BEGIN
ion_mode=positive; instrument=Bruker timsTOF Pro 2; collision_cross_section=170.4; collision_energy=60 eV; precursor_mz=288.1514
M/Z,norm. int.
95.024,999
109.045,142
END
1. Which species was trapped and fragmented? [M+H]+
2. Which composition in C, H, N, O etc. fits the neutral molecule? C16H18FN3O
3. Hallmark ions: 109.045 = fluorobenzyl
4. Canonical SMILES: O=C(c1cc[nH]n1)N1CCC(Cc2ccc(F)cc2)CC1
